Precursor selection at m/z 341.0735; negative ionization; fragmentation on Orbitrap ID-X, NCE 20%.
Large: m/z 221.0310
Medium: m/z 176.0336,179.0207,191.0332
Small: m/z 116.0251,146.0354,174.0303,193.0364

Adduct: [M-H]-
Formula: C12H14N4O8
Groups: aldehyde, alcohol, aniline nitrogen, nitro, benzene ring
Smiles: O=CC(Nc1ccc([N+](=O)[O-])c2nonc12)C(O)C(O)C(O)CO
Name: 2-NBDG
